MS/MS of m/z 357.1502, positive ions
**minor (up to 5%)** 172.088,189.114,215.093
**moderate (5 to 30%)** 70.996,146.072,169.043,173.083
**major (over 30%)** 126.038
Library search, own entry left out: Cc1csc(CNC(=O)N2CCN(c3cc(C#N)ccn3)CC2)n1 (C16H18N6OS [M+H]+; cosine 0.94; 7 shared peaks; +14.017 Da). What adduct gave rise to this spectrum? [M+H]+. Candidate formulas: C17H20N6OS (+2.8 ppm), C19H26F2S2 (-4.1 ppm), C13H26ClFN4O2S (-5.6 ppm), C19H20F4O2 (+8.4 ppm); 78 CHNOPSFCl formulas within 10 ppm. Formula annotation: C17H20N6OS. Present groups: nitrile; urea; pyridine; piperazine; thiazole. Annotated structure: CCc1nc(CNC(=O)N2CCN(c3ncccc3C#N)CC2)cs1. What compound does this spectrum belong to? 4-(3-cyanopyridin-2-yl)-N-[(2-ethyl-1,3-thiazol-4-yl)methyl]piperazine-1-carboxamide. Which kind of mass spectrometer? Bruker timsTOF Pro 2. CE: 40 eV. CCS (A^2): 186.2.
